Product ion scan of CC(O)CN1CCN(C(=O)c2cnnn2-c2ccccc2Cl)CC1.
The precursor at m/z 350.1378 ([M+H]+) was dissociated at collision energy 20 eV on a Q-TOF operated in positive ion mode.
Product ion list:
faint (below 5%) at m/z 98.0972 [C6H12N+] / 219.0687 / 221.0481.
moderate (5-30%) at m/z 130.0866 / 138.0557 [C7H8NO2+] / 142.1105 / 143.1184 [C7H15N2O+] / 153.1026 [C8H13N2O+] / 180.0216 / 247.0634 / 294.1378 / 304.1215 / 322.1327.
intense (above 30% of base peak) at m/z 114.0919 [C6H12NO+] / 127.1234 [C7H15N2+] / 145.1340 [C7H17N2O+] / 171.1132 [C8H15N2O2+] / 178.0058 / 195.1133 / 350.1388 [C16H21ClN5O2+].
